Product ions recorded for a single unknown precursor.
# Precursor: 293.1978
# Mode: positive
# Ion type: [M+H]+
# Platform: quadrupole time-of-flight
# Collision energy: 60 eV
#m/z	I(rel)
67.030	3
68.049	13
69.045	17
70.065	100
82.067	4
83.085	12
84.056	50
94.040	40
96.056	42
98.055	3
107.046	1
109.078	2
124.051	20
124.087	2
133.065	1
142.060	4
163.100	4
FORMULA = C15H24N4O2
SMILES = O=C(COC1CCCCC1)Nc1ccn(C2CCNC2)n1
